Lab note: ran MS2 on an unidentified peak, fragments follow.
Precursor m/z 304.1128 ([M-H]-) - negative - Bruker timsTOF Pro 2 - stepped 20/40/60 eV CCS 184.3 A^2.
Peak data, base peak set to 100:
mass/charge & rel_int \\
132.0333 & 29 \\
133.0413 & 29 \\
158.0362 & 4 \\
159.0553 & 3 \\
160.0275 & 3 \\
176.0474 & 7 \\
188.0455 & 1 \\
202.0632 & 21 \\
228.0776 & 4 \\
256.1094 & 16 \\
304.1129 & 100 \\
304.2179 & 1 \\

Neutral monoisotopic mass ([M-H]-): 304.1128 + 1.0073 = 305.1201 Da
Candidate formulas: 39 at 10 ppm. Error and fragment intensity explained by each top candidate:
C15H19N3O2S +0.9 ppm, 100%
C8H19N9S2 -1.3 ppm, 98%
C13H21FNO4P +2.8 ppm, 99%
C15H16FN3O3 +8.2 ppm, 100%
C11H15N9S +9.7 ppm, 100%
Fragment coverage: C15H19N3O2S equals C11H15N9S. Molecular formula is C15H19N3O2S (+0.9 ppm, RDBE 8).
Consistent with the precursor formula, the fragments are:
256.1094 C14H14N3O2-, loss of methanethiol (CH4S)
228.0776 C12H10N3O2-, loss of C3H8S
202.0632 C10H8N3O2-, loss of C5H10S
176.0474 C8H6N3O2-, loss of C7H12S
158.0362 C8H4N3O-, loss of C7H14OS
133.0413 C7H5N2O-, loss of C8H13NOS
132.0333 C7H4N2O-, loss of C8H14NOS
Substructure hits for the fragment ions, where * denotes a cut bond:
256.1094 *C1CCCC(NC(=O)c2ccc3[nH]c(=O)[nH]c3c2)C1
176.0474 *NC(=O)c1ccc2[nH]c(=O)[nH]c2c1
133.0413 *c1ccc2[nH]c(=O)[nH]c2c1
132.0333 *c1ccc2[nH]c(=O)[nH]c2c1
Annotated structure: N-[3-(methylsulfanyl)cyclohexyl]-2-oxo-2,3-dihydro-1H-1,3-benzodiazole-5-carboxamide (C15H19N3O2S), CSC1CCCC(NC(=O)c2ccc3[nH]c(=O)[nH]c3c2)C1
